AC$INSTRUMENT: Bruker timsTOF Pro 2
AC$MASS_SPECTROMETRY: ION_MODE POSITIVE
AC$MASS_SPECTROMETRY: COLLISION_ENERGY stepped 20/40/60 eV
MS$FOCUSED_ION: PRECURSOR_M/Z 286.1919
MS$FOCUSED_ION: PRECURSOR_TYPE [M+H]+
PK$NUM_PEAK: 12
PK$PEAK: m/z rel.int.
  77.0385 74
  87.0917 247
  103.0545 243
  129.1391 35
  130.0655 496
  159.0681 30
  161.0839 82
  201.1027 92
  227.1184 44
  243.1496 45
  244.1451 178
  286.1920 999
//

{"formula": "C17H23N3O", "smiles": "CC(C)N1CCN(C(=O)C(CC#N)c2ccccc2)CC1"}
